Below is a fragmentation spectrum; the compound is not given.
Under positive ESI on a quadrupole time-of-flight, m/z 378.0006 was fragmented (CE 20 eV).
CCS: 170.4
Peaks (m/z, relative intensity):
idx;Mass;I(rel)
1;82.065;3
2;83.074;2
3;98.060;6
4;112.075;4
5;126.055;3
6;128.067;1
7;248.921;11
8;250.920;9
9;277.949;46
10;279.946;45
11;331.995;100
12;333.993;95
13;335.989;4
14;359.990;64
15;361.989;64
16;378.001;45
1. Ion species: [M+H]+
2. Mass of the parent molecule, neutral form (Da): 376.9933
3. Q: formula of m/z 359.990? C13H15BrNO4S+
4. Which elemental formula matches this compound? C13H16BrNO5S
5. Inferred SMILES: C1CC(C(=O)O)CCN1S(=O)(=O)c1cc(Br)ccc1OC
